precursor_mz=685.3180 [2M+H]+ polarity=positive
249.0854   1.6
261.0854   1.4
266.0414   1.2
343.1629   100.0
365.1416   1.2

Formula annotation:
C17H21F3N2O2
Enter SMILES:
c1(C(F)(F)F)ccncc1CC(=O)N1CCOC2(CCCCC2)C1
Which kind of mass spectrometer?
Bruker timsTOF Pro 2
Energy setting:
40 eV
Collision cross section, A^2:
256.4
